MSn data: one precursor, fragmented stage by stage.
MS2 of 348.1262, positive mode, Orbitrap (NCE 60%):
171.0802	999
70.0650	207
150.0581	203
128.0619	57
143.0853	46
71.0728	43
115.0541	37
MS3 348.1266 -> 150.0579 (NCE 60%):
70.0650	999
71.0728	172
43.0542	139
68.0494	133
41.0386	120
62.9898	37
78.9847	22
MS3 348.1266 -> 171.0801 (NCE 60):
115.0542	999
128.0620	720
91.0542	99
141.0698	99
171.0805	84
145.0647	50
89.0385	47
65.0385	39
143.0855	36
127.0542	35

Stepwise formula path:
C18H22NO4S+ -(C13H10O2)-> C5H12NO2S+
C18H22NO4S+ -(C6H11NO3S)-> C12H11O+
Adduct: [M+H]+
Formula: C18H21NO4S
Smiles: C(C(=O)N1CCC(S(C)(=O)=O)C1)c1coc2cc3c(cc12)CCC3
